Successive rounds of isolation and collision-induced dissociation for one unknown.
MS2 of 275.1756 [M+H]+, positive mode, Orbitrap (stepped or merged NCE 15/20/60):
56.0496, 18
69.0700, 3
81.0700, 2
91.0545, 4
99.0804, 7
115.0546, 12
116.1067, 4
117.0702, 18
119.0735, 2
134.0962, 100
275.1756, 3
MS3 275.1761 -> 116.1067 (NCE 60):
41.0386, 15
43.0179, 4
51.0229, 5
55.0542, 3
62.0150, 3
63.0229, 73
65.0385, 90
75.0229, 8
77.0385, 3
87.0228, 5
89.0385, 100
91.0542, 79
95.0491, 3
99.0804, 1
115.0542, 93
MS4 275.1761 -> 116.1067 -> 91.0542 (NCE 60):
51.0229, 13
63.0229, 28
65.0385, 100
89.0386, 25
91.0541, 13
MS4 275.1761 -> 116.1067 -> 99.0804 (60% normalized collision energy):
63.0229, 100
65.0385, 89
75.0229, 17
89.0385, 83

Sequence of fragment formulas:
C16H23N2O2+ -(C10H9NO)-> C6H14NO+ -(H3N)-> C6H11O+
{"formula": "C16H22N2O2", "smiles": "O=C(NCC1CCOCC1)NC1(c2ccccc2)CC1"}
